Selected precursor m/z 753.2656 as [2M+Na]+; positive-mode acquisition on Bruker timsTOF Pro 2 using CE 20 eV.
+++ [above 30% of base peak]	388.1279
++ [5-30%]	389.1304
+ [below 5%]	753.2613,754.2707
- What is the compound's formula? C20H19N3O4
- Main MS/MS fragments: 388.1279 C20H19N3NaO4+
